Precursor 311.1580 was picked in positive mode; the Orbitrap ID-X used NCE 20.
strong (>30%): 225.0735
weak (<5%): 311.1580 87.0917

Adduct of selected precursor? [M+H]+. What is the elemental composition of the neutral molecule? C19H22N2S. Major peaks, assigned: 225.0735 C15H13S+. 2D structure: c1(C)cccc2c1Sc1ccccc1CC2N1CCNCC1.
